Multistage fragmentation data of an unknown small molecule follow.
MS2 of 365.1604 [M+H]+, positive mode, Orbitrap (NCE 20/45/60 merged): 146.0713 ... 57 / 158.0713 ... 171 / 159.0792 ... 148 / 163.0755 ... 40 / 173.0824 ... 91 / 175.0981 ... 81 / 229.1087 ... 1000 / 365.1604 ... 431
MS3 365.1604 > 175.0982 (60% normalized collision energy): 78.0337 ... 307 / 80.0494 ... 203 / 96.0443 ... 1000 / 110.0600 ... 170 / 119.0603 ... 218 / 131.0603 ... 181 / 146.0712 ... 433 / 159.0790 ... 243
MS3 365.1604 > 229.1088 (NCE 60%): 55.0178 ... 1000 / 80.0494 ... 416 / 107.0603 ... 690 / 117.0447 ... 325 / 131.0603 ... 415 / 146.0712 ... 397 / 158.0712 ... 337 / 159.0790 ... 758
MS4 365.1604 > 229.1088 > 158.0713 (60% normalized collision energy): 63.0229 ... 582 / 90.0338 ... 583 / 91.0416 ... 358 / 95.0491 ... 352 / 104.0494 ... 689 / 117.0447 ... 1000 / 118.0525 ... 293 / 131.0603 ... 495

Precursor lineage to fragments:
C20H21N4O3+ -(C11H10O3)-> C9H11N4+
C20H21N4O3+ -(C8H8O2)-> C12H13N4O+ -(C3H5NO)-> C9H8N3+
Question: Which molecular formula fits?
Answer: C20H20N4O3
Question: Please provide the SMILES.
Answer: COc1ccc2c(c1)CC(C(=O)NCc1ccnc(-n3ccnc3)c1)CO2
